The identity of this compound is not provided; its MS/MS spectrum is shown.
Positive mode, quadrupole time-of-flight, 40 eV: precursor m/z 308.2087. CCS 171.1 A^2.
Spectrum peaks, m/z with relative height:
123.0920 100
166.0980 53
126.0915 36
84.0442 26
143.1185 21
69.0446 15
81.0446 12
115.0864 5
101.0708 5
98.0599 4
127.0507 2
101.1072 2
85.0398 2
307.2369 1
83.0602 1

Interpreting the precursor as [M+H]+ gives M = 308.2087 - 1.0073, i.e. 307.2014 Da.
10 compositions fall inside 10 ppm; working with C15H25N5O2 (+1.9 ppm; RDBE 6).
Major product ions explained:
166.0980 C8H12N3O+, loss of C7H14N2O
143.1185 C7H15N2O+, loss of C8H11N3O
126.0915 C7H12NO+, loss of C8H14N4O
123.0920 C7H11N2+, loss of C8H15N3O2
84.0442 C4H6NO+, loss of C11H20N4O
Structure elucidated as CC(CNC(=O)NC1CC(=O)N(C(C)C)C1)Cn1cccn1; its formula is C15H25N5O2.
